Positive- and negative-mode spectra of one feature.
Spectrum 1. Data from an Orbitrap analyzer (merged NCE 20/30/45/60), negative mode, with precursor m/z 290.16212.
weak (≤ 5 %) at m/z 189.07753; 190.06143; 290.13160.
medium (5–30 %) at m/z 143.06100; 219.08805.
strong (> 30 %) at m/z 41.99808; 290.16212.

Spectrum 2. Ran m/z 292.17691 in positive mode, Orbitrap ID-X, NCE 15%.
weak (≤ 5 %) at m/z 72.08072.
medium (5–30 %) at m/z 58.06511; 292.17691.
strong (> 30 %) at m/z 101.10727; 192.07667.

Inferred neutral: 291.1694 from 290.16212 as [M-H]-, 291.1696 from 292.17691 as [M+H]+
Suggest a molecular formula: C14H21N5O2
Note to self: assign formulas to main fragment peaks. from the [M-H]- precursor, 219.08805 C10H11N4O2-, 41.99808 CNO-
Structure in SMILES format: CN(C)C(=O)c1cc(NC(=O)N2CC(N(C)C)C2)ccn1
